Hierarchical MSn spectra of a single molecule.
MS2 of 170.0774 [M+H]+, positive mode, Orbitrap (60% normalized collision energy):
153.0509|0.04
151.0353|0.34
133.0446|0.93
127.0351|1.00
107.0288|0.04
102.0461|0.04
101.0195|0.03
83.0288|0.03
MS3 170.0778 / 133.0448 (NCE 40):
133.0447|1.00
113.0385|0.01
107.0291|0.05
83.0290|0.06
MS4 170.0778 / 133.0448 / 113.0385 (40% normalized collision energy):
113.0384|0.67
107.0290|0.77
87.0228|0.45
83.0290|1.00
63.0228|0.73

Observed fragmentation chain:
C9H10F2N+, minus FH4N gives C9H6F+, minus FH gives C9H5+
formula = C9H9F2N
smiles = NC1CC1c1ccc(F)c(F)c1
